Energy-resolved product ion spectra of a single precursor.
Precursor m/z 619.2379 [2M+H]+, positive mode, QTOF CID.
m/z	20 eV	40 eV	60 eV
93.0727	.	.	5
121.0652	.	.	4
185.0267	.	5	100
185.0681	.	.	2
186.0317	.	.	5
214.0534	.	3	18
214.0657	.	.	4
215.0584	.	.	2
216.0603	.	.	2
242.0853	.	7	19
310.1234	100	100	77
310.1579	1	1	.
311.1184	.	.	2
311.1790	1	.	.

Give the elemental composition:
C14H19N3O3S
Structure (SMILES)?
COc1ccc(C)cc1S(=O)(=O)NCCCn1ccnc1
